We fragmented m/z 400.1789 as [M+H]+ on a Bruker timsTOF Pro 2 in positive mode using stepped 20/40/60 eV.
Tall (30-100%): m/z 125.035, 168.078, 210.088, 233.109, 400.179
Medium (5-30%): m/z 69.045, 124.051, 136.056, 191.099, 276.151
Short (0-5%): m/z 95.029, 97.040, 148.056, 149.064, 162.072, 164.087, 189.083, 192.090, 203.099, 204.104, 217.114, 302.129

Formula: C20H22FN5O3
Smiles: N1(C(=O)c2cn(C)c(=O)[nH]2)CCOCC1c1c(C)nn(-c2ccccc2F)c1C
